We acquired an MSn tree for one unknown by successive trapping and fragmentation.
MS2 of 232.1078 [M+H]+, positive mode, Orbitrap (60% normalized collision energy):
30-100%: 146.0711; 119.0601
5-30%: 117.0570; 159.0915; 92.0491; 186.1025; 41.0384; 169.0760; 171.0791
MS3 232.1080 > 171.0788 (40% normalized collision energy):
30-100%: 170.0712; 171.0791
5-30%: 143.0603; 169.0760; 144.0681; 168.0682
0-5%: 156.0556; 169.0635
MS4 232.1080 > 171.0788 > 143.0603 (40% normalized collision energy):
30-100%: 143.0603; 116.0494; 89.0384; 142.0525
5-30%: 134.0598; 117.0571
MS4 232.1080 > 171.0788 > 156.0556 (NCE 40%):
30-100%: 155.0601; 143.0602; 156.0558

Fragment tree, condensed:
C12H14N3O2+ -(C2H5O2)-> C10H9N3+ -(CH2N)-> C9H7N2+
C12H14N3O2+ -(C2H5O2)-> C10H9N3+ -(CH3)-> C9H6N3+
Anyone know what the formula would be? C12H13N3O2
Compound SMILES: Cc1cnc2c(c1)c(C1CC1)nn2CC(=O)O
